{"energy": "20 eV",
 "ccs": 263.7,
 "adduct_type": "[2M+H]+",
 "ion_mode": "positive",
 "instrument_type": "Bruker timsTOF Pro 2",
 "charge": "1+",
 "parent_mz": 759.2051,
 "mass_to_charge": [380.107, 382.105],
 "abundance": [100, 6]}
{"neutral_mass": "379.0991", "formula": "C20H17N3O3S", "precursor_ion": "C40H35N6O6S2+"}
